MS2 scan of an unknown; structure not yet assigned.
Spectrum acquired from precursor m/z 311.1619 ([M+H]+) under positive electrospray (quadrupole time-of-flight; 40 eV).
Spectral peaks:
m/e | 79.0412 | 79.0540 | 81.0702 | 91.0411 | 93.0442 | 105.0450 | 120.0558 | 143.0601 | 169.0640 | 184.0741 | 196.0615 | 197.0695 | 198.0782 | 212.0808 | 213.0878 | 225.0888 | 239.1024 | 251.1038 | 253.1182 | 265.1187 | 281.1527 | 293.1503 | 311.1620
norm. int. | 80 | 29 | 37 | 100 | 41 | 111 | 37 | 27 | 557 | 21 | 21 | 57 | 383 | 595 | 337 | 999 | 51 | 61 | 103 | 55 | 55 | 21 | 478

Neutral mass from [M+H]+: 311.1619 - 1.0073 = 310.1546 Da.
Within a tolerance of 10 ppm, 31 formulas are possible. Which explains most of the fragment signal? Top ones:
C13H27FN2OS2 -0.8 ppm, 68%
C16H18N6O +1.3 ppm, 100%
C14H23N4O2P -4.0 ppm, 78%
C15H22N2O5 +5.6 ppm, 82%
C13H24F2N2O2S +6.3 ppm, 75%
We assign C16H18N6O, which fits the MS/MS peaks best (+1.3 ppm; RDBE = 11).
Assigned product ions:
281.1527 C15H17N6+, loss of formaldehyde (CH2O)
265.1187 C14H13N6+, loss of C2H6O
253.1182 C13H13N6+, loss of C3H6O
251.1038 C13H11N6+, loss of C3H8O
239.1024 C12H11N6+, loss of C4H8O
225.0888 C11H9N6+, loss of C5H10O
213.0878 C10H9N6+, loss of C6H10O
198.0782 C10H8N5+, loss of C6H11NO
79.0412 C5H5N+, loss of C11H14N5O
Fragments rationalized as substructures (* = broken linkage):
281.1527 *C(CNc1ccc2nnc(-c3ccncc3)n2n1)C1CC1
253.1182 *CC(*)CNc1ccc2nnc(-c3ccncc3)n2n1
251.1038 *CC(*)CNc1ccc2nnc(-c3ccncc3)n2n1
239.1024 *C(*)CNc1ccc2nnc(-c3ccncc3)n2n1
Match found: C16H18N6O / OCC(CNc1ccc2nnc(-c3ccncc3)n2n1)C1CC1
Positional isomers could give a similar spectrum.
